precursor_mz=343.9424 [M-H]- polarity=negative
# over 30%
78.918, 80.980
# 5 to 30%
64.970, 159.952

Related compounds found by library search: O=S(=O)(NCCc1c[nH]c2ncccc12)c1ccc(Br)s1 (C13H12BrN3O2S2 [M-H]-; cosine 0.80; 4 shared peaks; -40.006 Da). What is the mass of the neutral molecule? 344.9493. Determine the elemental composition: C12H12BrNO2S2. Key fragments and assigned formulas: 64.970 HO2S-. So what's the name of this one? 5-bromo-N-(2-methylbenzyl)thiophene-2-sulfonamide. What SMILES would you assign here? Cc1ccccc1CNS(=O)(=O)c1ccc(Br)s1. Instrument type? Orbitrap ID-X. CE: 60% (normalized).
